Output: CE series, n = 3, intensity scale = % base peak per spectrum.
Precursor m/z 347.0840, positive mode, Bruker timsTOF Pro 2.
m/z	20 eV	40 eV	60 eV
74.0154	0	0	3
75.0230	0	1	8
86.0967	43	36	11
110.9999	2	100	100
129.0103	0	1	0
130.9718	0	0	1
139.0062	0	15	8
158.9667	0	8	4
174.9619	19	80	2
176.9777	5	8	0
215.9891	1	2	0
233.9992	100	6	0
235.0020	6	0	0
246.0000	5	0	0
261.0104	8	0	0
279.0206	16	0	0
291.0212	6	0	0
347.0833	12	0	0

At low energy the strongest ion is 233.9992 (C8H9ClNO3S+), but at high energy 110.9999 (C6H4Cl+) outgrows it.
{"adduct": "[M+H]+", "formula": "C14H19ClN2O4S", "smiles": "c1cc(S(=O)(=O)NC(CO)C(=O)NC2CC2(C)C)ccc1Cl"}
